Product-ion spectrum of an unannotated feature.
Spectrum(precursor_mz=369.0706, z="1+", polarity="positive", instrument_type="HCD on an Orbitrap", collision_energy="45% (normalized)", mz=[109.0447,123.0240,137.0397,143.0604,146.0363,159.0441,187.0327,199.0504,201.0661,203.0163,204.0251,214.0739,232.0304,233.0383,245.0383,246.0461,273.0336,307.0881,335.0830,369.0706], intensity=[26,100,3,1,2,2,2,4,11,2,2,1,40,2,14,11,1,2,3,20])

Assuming [M+H]+, what neutral mass results? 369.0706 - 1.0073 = 368.0633 Da.
Accurate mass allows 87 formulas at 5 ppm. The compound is C19H13FN2O3S (+0.6 ppm, 14 rings plus double bonds).
Working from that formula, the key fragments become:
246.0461 C12H10N2O2S+, loss of C7H4FO
245.0383 C12H9N2O2S+, loss of C7H5FO
232.0304 C11H8N2O2S+, loss of C8H6FO
201.0661 C11H9N2O2+, loss of C8H5FOS
199.0504 C11H7N2O2+, loss of C8H7FOS
123.0240 C7H4FO+, loss of C12H10N2O2S
109.0447 C7H6F+, loss of C12H8N2O3S; fluorobenzyl
Which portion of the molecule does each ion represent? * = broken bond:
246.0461 *CSc1ccc(-c2ccc3c(c2)OCO3)nn1
245.0383 *CSc1ccc(-c2ccc3c(c2)OCO3)nn1
232.0304 *Sc1ccc(-c2ccc3c(c2)OCO3)nn1
201.0661 *c1ccc(-c2ccc3c(c2)OCO3)nn1
Structure: O=C(CSc1ccc(-c2ccc3c(c2)OCO3)nn1)c1ccc(F)cc1 (C19H13FN2O3S).
